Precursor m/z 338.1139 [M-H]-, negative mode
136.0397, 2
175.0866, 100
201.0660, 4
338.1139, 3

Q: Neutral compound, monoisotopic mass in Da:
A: 339.1219
Q: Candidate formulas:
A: C15H21ClF3NO2 (-0.3 ppm), C16H19F2N3OS (-1.5 ppm), C18H17N3O4 (-2.2 ppm), C8H21ClF3N7S (-2.4 ppm); 32 CHNOPSFCl formulas within 5 ppm
Q: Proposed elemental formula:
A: C18H17N3O4
Q: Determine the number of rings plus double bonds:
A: 12
Q: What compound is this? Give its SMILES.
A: CNC(=O)C1Cc2ccccc2N1C(=O)Nc1ccc2c(c1)OCO2
Q: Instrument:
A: Orbitrap ID-X
Q: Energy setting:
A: NCE 15
